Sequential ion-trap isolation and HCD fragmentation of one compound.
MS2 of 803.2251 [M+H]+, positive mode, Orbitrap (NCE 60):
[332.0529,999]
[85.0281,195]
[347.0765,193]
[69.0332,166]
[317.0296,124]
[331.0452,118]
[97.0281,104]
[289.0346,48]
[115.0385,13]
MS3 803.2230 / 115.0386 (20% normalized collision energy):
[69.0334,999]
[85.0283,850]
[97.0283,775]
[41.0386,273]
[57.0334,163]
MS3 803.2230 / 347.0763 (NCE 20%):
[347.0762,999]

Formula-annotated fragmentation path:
C34H43O22+, minus C29H36O19 gives C5H7O3+
C34H43O22+, minus C17H28O14 gives C17H15O8+
1. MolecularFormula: C34H42O22
2. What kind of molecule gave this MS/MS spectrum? Phenylpropanoids and polyketides > Flavonoids > Flavonoid glycosides
3. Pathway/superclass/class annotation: Shikimates and Phenylpropanoids > Flavonoids
4. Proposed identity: 3-O-[b-D-Apiofuranosyl-(1-2)-[b-D-glucopyranosyl-(
5. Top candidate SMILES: COc1cc(-c2oc3cc(O)c(OC)c(O)c3c(=O)c2OC2OC(COC3OC(CO)C(O)C(O)C3O)C(O)C(O)C2OC2OCC(O)(CO)C2O)ccc1O
